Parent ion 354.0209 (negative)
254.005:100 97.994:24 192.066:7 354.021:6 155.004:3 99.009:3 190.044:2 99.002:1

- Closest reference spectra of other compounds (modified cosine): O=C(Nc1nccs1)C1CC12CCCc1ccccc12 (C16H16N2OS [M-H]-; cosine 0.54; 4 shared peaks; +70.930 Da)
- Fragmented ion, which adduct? [M-H]-
- Which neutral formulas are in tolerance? C13H16ClF2NO2S2 (+0.8 ppm), C16H10ClN5OS (-3.6 ppm), C13H13N3O5S2 (-4.2 ppm); 62 CHNOPSFCl formulas within 5 ppm
- Molecular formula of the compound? C13H13N3O5S2
- MS2 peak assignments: 254.005 C9H8N3O2S2-, 192.066 C10H10NO3-, 97.994 C3H2N2S-
- Into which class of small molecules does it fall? Benzenoids > Benzene and substituted derivatives > Benzenesulfonamides
- Which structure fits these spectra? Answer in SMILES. O=C(O)CCC(=O)Nc1ccc(S(=O)(=O)Nc2nccs2)cc1
- What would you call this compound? succinylsulfathiazole
- Which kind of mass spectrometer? Orbitrap ID-X
- CE: NCE 20
